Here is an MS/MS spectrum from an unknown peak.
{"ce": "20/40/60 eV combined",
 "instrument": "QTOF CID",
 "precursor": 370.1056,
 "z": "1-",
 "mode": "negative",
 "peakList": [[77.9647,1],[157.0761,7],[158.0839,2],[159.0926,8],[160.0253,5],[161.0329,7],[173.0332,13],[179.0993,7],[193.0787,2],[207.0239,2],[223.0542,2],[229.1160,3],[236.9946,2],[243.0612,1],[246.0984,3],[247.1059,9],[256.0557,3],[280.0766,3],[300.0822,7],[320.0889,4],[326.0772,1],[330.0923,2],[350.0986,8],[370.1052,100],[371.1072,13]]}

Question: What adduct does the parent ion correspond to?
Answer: [M-H]-
Question: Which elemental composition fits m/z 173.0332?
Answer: C7H4F3N2-
Question: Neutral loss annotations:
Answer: FH (hydrogen fluoride) to 350.0986
Question: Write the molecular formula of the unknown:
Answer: C13H20F3N3O4S
Question: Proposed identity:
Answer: 6-[(3-hydroxy-2,2-dimethylpropyl)amino]-N-(2-hydroxyethyl)-5-(trifluoromethyl)pyridine-3-sulfonamide
Question: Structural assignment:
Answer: CC(C)(CO)CNc1ncc(S(=O)(=O)NCCO)cc1C(F)(F)F
